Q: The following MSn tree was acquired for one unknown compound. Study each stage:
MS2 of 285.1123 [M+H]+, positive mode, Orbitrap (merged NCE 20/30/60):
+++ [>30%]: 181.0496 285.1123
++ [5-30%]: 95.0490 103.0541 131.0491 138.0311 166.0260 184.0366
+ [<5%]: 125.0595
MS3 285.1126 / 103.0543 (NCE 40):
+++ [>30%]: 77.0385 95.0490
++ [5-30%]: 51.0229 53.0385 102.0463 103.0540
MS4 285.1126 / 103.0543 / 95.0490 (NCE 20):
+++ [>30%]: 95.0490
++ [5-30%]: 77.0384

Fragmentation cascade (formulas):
C17H17O4+, minus C9H10O4 gives C8H7+
FORMULA	C17H16O4
CLASS	Chalcones and dihydrochalcones
NP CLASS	Shikimates and Phenylpropanoids; Flavonoids; Chalcones
SMILES	C(=O)(C=Cc1ccccc1)c1c(O)cc(OC)cc1OC
NAME	Flavokawain b
